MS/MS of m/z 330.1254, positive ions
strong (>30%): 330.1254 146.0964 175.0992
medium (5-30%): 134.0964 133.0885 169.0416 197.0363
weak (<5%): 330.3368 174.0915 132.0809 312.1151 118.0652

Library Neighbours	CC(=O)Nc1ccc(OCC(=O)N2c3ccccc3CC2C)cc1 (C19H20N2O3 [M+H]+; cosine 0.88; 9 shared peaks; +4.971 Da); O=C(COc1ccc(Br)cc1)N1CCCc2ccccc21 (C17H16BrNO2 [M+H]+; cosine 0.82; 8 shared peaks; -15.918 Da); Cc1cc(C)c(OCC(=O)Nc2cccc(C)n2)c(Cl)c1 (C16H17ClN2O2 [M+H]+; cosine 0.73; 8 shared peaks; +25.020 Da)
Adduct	[M+H]+
Neutral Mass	329.1183
Formula	C19H20ClNO2
Fragments	197.0363 C10H10ClO2+; 175.0992 C11H13NO+; 174.0915 C11H12NO+; 169.0416 C9H10ClO+; 146.0964 C10H12N+; 134.0964 C9H12N+; 133.0885 C9H11N+
Smiles	Cc1cc(OCC(=O)N2c3ccccc3CC2C)cc(C)c1Cl
Name	1-[(4-chloro-3,5-dimethylphenoxy)acetyl]-2-methylindoline
Instrument	Orbitrap ID-X
Collision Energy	NCE 20%
